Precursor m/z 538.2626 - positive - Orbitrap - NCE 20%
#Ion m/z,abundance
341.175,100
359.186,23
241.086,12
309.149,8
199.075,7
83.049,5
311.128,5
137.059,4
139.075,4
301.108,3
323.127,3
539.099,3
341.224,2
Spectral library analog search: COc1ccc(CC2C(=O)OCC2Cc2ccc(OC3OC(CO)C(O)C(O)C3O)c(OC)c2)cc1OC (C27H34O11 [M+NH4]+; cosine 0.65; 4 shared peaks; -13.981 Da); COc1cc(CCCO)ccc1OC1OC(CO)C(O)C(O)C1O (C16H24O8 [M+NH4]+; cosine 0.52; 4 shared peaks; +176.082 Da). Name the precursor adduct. [M+NH4]+. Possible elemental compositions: C25H39Cl2F5O (-2.0 ppm), C32H37FOS2 (+3.4 ppm), C29H33FN4O2S (-3.9 ppm), C27H36O10 (-4.0 ppm); 165 CHNOPSFCl formulas within 5 ppm. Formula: C27H36O10. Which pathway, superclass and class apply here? Shikimates and Phenylpropanoids > Diarylheptanoids > Biaryl type diarylheptanoids. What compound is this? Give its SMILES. COc1c2cc(c(OC3OC(CO)C(O)C(O)C3O)c1OC)CCCCC(O)CCc1ccc(O)c-2c1. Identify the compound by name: Myricanol-15-glucoside. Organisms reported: Morella rubra, Morella nana, Morella arborea.
